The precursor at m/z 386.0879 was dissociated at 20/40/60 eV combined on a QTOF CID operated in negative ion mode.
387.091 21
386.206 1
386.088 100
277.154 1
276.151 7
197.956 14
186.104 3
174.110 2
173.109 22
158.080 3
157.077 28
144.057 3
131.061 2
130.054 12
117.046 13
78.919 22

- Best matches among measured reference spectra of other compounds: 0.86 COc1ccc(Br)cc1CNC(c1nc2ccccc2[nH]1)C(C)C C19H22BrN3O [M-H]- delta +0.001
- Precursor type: [M-H]-
- What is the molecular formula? C19H22BrN3O
- Precursor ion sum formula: C19H21BrN3O-
- Assign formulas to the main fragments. 173.109 C11H13N2-, 157.077 C10H9N2-, 78.919 Br-
- Is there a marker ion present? 78.919 = bromide
- What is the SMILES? COc1ccc(CNC(c2nc3ccccc3[nH]2)C(C)C)cc1Br
